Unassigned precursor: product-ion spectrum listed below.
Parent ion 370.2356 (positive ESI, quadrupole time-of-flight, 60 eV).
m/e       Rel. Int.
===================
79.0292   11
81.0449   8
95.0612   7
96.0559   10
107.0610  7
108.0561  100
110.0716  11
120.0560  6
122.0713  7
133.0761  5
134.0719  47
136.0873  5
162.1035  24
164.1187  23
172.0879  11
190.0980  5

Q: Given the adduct [M+H]+, what is the neutral mass? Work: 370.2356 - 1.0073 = 369.2283 Da.
How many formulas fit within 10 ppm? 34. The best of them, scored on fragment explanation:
C16H28FN7O2 -1.4 ppm, 96%
C19H27N7O +1.7 ppm, 100%
C17H32N5O2P -2.8 ppm, 96%
C16H31N7OS -7.5 ppm, 96%
Of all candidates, C19H27N7O explains the product ions best (+1.7 ppm, RDBE 10).
Subformula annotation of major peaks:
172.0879 C10H10N3+, loss of C9H18N4O
164.1187 C9H14N3+, loss of C10H14N4O
162.1035 C9H12N3+, loss of C10H16N4O
134.0719 C7H8N3+, loss of C12H20N4O
110.0716 C5H8N3+, loss of C14H20N4O
108.0561 C5H6N3+, loss of C14H22N4O
79.0292 C4H3N2+, loss of C15H25N5O
Fragment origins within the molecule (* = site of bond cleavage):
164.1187 *C1CCCN(c2ccnn2C)C1
162.1035 *C1CCN(c2cnccn2)CC1
79.0292 *c1cnccn1
Compound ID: N-[1-(1-methyl-1H-pyrazol-5-yl)piperidin-3-yl]-1-(pyrazin-2-yl)piperidine-4-carboxamide; molecular formula C19H27N7O; SMILES Cn1nccc1N1CCCC(NC(=O)C2CCN(c3cnccn3)CC2)C1
